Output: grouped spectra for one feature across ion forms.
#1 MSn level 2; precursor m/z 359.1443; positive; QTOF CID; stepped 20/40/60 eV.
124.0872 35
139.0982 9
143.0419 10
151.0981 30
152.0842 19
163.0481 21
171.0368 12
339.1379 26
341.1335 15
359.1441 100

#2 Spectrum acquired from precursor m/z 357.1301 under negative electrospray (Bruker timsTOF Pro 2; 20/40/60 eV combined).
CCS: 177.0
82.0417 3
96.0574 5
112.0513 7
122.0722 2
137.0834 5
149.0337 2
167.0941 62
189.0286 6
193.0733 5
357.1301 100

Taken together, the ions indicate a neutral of 358.1370 from 359.1443 as [M+H]+, 358.1374 from 357.1301 as [M-H]-.
Q: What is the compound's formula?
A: C14H17F3N6O2
Q: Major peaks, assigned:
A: from the [M+H]+ precursor, 341.1335 C14H16F3N6O+, 339.1379 C14H17F2N6O2+, 163.0481 C6H6F3N2+, 151.0981 C7H11N4+, 124.0872 C6H10N3+
Q: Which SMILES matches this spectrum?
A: Cc1n[nH]c(C2OCCC2NC(=O)Cn2cc(C)c(C(F)(F)F)n2)n1
